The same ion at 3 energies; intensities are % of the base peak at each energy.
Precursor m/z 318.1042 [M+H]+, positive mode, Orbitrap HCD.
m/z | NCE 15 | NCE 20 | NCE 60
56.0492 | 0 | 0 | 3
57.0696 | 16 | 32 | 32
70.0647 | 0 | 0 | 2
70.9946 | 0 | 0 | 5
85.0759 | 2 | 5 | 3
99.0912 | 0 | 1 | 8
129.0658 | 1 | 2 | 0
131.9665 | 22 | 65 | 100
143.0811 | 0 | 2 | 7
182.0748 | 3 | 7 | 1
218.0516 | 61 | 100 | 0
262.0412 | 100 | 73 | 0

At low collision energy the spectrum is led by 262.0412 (C9H13ClN3O2S+); at high energy, 131.9665 (C4H3ClNS+) takes over.
- What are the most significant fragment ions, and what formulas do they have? 262.0412 C9H13ClN3O2S+; 218.0516 C8H13ClN3S+; 131.9665 C4H3ClNS+; 57.0696 C4H9+
- What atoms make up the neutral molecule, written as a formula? C13H20ClN3O2S
- Structure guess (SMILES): CC(C)(C)OC(=O)N1CCN(Cc2cnc(Cl)s2)CC1
